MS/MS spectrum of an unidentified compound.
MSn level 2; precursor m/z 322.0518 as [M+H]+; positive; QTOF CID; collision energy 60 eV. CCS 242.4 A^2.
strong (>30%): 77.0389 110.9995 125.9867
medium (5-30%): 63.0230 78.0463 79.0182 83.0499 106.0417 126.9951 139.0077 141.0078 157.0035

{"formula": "C12H16ClNO5S", "groups": "alcohol, methoxy, sulfonamide, benzene ring, aryl chloride", "smiles": "COc1ccc(S(=O)(=O)NC2CC(O)C(O)C2)cc1Cl"}
